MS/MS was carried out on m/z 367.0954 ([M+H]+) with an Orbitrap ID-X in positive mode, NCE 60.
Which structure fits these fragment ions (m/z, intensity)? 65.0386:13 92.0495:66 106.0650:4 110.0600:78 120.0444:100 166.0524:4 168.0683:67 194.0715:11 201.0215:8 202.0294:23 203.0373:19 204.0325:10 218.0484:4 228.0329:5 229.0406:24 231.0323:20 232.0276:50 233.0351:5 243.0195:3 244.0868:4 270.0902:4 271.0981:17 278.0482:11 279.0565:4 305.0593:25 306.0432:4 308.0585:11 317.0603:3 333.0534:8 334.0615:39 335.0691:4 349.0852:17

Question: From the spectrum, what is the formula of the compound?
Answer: C19H15ClN4O2
Question: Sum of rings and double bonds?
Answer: 14
Question: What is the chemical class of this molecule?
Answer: Organoheterocyclic compounds > Indoles and derivatives > Pyridoindoles
Question: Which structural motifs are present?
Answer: amide; methoxy; benzene ring; pyridine; indole; aryl chloride
Question: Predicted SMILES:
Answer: COc1c(Cl)cc2c([nH]c3cnccc32)c1NC(=O)c1cccnc1C
